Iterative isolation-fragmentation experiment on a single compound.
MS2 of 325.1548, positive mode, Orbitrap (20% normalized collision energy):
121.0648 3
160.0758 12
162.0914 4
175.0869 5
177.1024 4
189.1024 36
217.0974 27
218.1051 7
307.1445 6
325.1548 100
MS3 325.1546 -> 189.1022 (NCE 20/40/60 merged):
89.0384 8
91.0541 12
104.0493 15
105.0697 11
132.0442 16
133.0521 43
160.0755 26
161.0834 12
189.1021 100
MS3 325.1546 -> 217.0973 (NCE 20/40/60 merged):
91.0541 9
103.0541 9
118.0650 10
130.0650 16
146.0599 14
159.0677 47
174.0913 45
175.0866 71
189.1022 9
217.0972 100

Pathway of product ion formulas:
C19H21N2O3+ -(C8H8O2)-> C11H13N2O+
C19H21N2O3+ -(C7H8O)-> C12H13N2O2+
Identify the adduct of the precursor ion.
[M+H]+
Q: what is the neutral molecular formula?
C19H20N2O3
Best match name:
N'-(8-methyl-2,3-dihydro-4H-chromen-4-ylidene)-2-(4-methylphenoxy)acetohydrazide
Proposed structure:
c1(OCC(=O)NN=C2CCOc3c(C)cccc32)ccc(C)cc1
